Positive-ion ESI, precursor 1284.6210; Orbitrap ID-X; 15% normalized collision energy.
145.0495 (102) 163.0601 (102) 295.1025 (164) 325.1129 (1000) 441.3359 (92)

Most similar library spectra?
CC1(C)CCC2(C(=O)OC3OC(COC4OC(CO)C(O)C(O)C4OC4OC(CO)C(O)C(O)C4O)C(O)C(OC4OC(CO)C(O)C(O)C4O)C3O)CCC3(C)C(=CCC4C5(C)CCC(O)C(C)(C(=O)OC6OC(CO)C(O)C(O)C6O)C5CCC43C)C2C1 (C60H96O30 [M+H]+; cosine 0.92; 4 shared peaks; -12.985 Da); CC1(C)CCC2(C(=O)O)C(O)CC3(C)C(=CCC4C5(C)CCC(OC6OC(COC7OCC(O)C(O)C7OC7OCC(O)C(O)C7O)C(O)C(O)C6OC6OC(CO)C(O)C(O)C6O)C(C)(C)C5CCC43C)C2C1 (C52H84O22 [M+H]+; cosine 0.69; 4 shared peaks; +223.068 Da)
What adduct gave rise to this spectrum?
[M+NH4]+
Write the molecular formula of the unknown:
C59H94O29
Identify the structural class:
Prenol lipids / Terpene glycosides
Predicted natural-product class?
Terpenoids; Triterpenoids; Oleanane triterpenoids
Which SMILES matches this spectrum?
CC1(C)CCC2(C(=O)OC3OC(COC4OC(CO)C(O)C(O)C4OC4OC(CO)C(O)C(O)C4O)C(O)C(OC4OC(CO)C(O)C(O)C4O)C3O)CCC3(C)C(=CCC4C5(C)CCC(OC6OCC(O)C(O)C6O)C(C)(C(=O)O)C5CCC43C)C2C1
Which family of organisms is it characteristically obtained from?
Caryophyllaceae
